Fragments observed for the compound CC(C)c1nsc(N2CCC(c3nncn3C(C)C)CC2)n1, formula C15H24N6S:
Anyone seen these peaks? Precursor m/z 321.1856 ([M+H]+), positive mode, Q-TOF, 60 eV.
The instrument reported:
80.0501;38 C5H6N+
81.0569;26 C5H7N+
82.0654;32 C5H8N+
96.0559;33 C4H6N3+
108.0560;53 C5H6N3+
114.0377;54
122.0723;24 C6H8N3+
135.0665;27
136.0871;100 C7H10N3+
149.0825;44 C7H9N4+
150.0906;85 C7H10N4+
178.1089;23
CCS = 174.4
